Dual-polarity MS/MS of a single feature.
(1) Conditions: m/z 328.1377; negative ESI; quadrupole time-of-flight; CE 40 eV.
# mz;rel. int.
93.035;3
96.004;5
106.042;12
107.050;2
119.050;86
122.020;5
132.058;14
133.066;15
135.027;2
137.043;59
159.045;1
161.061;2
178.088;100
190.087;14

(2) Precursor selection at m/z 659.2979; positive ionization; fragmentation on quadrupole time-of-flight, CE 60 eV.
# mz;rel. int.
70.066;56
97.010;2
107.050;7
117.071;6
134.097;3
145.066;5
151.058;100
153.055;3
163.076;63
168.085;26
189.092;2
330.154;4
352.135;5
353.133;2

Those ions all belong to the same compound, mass 329.1450 from 328.1377 as [M-H]-, 329.1453 from 659.2979 as [2M+H]+.
Question: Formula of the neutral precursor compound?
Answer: C19H23NO2S
Question: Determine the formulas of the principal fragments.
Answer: from the [2M+H]+ precursor, 168.085 C9H14NS+; 163.076 C10H11O2+; 151.058 C9H11S+; 107.050 C7H7O+; 70.066 C4H8N+
Question: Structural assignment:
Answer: Cc1ccc(C2CCCN2C(=O)CCCc2ccc(O)cc2)s1
